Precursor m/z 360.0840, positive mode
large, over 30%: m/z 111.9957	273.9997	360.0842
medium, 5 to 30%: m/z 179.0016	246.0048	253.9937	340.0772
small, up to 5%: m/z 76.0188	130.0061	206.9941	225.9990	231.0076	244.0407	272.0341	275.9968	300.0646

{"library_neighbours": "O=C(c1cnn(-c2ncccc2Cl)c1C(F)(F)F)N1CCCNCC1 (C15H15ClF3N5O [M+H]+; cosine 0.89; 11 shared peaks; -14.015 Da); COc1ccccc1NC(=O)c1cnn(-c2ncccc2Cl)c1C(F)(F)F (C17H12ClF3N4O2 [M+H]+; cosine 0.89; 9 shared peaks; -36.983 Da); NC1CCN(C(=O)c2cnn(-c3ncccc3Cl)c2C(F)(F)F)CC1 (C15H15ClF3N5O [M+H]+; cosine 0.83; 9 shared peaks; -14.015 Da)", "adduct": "[M+H]+", "formula": "C14H13ClF3N5O", "neutral_losses": "FH (hydrogen fluoride) to 340.0772", "smiles": "NC1CCN(C(=O)c2cnn(-c3ncccc3Cl)c2C(F)(F)F)C1", "instrument": "Bruker timsTOF Pro 2", "collision_energy": "stepped 20/40/60 eV", "ccs": "172.6"}
